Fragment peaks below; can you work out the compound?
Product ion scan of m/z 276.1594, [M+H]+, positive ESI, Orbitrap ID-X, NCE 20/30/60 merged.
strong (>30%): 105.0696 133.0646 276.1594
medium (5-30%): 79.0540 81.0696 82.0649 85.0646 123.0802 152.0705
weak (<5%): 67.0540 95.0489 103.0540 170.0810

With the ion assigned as [M+H]+, the free molecule has mass 276.1594 - 1.0073 = 275.1521.
At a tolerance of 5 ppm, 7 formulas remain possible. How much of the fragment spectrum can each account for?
C16H21NO3 -0.1 ppm, 100%
C14H23F2NS +0.7 ppm, 39%
C9H21N7OS -2.6 ppm, 47%
C10H22N5O2P +3.7 ppm, 49%
Consensus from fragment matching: C16H21NO3 (-0.1 ppm error, RDBE 7).
Breaking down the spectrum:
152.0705 C8H10NO2+, loss of C8H12O
133.0646 C9H9O+, loss of C7H13NO2
105.0696 C8H9+, loss of C8H13NO3
95.0489 C6H7O+, loss of C10H15NO2
85.0646 C5H9O+, loss of C11H13NO2
82.0649 C5H8N+, loss of C11H14O3
81.0696 C6H9+, loss of C10H13NO3
79.0540 C6H7+, loss of C10H15NO3
67.0540 C5H7+, loss of C11H15NO3
The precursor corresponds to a C16H21NO3 species with structure Cc1cccc(C(=O)N2CCC(CC(=O)O)CC2)c1C.
